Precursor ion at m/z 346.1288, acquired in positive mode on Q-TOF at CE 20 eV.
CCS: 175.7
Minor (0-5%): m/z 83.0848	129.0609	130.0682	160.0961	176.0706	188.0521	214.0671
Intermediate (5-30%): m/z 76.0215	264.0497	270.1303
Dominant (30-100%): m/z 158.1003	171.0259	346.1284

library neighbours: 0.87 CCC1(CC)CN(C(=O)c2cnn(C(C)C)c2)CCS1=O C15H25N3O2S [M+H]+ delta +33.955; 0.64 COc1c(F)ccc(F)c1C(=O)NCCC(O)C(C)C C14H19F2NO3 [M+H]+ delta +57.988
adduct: [M+H]+
neutral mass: 345.1210
candidate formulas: C16H21F2NO3S (+1.5 ppm), C11H25ClN3O5P (-1.5 ppm), C11H25ClFN5S2 (-2.5 ppm); 67 CHNOPSFCl formulas within 10 ppm
formula: C16H21F2NO3S
fragments: 270.1303 C14H18F2NO2+; 264.0497 C10H12F2NO3S+; 176.0706 C10H10NO2+; 158.1003 C8H16NS+; 76.0215 C2H6NS+
groups: amide, benzene ring
smiles: c1(OC(F)F)ccc(C(=O)N2CCS(=O)C(CC)(CC)C2)cc1
